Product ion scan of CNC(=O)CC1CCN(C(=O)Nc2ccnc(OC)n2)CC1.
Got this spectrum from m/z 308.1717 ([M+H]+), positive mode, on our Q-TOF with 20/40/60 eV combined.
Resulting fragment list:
- LARGE, 30-100%: 152.0463 [C6H6N3O2+] / 157.1345 [C8H17N2O+] / 126.0920 [C7H12NO+]
- MEDIUM, 5-30%: 82.0662 [C5H8N+] / 108.0563 [C5H6N3+] / 140.1077 [C8H14NO+] / 109.0405 [C5H5N2O+] / 183.1138 [C9H15N2O2+]
- SMALL, 0-5%: 83.0866 [C6H11+] / 308.1728 [C14H22N5O3+] / 127.0510 / 83.0502 [C5H7O+]
